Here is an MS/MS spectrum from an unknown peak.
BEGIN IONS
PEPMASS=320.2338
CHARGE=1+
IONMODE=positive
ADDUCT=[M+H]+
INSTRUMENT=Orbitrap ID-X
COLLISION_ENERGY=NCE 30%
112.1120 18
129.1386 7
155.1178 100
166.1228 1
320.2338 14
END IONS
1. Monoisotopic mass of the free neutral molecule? 319.2260
2. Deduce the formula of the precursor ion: C18H30N3O2+
3. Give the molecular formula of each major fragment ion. 155.1178 C8H15N2O+, 129.1386 C7H17N2+, 112.1120 C7H14N+
4. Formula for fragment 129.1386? C7H17N2+
5. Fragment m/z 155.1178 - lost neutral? C10H15NO
6. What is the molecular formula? C18H29N3O2
7. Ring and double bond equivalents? 6
8. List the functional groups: tertiary amine, urea, benzene ring, piperidine
9. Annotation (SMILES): CCCCOc1ccc(NC(=O)NCC2CCN(C)CC2)cc1
